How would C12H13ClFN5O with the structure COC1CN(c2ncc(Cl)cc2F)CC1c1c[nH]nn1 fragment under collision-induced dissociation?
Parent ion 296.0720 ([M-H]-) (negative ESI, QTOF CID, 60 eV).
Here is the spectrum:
89.0135 (14, C5HN2-), 94.0409 (100, C4H4N3-), 105.0458 (8, C6H5N2-), 113.0139 (10), 115.0312 (17), 123.0442 (16), 151.0088 (18), 176.0025 (13)
